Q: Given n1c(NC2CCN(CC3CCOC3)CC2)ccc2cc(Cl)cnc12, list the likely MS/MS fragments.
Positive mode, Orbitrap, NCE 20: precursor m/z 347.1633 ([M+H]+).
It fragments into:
m/z | Intensity [%]
--- | ---
98.0964 | 34
166.1229 | 2
168.1385 | 10
246.0797 | 10
347.1638 | 100
